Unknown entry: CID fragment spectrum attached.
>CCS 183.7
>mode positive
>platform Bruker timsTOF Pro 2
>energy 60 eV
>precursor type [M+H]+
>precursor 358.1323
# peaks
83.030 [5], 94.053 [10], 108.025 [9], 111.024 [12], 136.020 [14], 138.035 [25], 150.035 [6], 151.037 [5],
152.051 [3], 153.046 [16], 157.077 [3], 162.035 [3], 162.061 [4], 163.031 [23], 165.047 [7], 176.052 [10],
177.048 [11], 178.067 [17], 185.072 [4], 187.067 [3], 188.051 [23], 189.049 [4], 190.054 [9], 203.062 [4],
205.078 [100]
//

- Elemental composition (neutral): C17H16FN5O3
- Structure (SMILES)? C1CC(c2nc(C(=O)NC3CC3)no2)N(c2nc3cc(F)ccc3o2)C1
